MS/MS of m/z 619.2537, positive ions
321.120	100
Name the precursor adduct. [2M+Na]+
MONOISOTOPIC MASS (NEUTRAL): 298.1317
What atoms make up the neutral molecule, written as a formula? C17H18N2O3
Instrument: Bruker timsTOF Pro 2
Collision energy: stepped 20/40/60 eV
Collision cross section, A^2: 257.7
